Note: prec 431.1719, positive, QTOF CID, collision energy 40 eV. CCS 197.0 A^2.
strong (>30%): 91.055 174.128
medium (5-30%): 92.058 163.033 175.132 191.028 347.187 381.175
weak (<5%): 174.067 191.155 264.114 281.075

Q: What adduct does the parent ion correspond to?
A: [M+H]+
Q: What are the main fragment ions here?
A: 191.028 C9H7N2OS+; 174.128 C12H16N+; 91.055 C7H7+
Q: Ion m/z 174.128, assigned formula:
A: C12H16N+
Q: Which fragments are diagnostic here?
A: 91.055 = benzyl/tropylium
Q: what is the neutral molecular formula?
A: C22H24F2N4OS
Q: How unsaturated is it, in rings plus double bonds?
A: 12
Q: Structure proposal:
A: O=C(Cn1c(SC(F)F)nc2ccccc21)NC1CCN(Cc2ccccc2)CC1
Q: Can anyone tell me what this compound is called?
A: N-(1-benzylpiperidin-4-yl)-2-{2-[(difluoromethyl)sulfanyl]-1H-1,3-benzodiazol-1-yl}acetamide
